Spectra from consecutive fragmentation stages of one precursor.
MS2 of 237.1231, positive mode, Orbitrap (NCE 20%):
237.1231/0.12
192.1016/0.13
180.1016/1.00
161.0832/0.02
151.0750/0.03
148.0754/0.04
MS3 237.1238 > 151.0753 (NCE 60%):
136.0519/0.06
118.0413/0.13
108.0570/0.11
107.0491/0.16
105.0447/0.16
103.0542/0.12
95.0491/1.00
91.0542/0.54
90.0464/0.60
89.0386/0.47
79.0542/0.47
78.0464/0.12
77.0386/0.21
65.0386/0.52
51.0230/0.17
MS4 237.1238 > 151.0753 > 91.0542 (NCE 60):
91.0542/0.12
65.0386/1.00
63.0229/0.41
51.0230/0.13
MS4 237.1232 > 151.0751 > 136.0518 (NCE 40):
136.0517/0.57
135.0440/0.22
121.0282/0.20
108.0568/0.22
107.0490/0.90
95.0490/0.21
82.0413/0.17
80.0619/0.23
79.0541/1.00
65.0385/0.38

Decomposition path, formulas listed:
C12H17N2O3+ -(C3H6N2O)-> C9H11O2+ -(C2H4O2)-> C7H7+
C12H17N2O3+ -(C3H6N2O)-> C9H11O2+ -(CH3)-> C8H8O2+
What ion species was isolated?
[M+H-H2O]+
What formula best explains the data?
C12H18N2O4
Please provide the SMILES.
COc1ccc(OC)c(C(O)CNC(=O)CN)c1
Name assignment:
midodrine
